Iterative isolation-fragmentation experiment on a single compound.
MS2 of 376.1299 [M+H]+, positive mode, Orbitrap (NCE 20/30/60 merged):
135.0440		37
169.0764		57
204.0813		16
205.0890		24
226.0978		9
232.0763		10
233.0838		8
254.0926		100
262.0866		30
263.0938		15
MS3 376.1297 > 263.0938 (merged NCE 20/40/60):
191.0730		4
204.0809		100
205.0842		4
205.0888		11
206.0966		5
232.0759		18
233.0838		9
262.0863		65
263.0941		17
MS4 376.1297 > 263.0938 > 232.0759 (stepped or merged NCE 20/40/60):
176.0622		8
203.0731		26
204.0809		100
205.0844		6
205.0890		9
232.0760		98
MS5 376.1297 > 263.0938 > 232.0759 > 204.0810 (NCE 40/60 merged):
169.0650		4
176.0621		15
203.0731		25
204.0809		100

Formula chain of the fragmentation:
C21H18N3O4+ -(C4H5N2O2)-> C17H13NO2+ -(CH3O)-> C16H10NO+ -(CO)-> C15H10N+
Formula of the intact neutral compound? C21H17N3O4. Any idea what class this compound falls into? Indoles and derivatives / Pyridoindoles. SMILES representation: O=C1NCC(=O)N2C1Cc1c([nH]c3ccccc13)C2c1ccc2c(c1)OCO2. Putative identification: Nortadalafil.
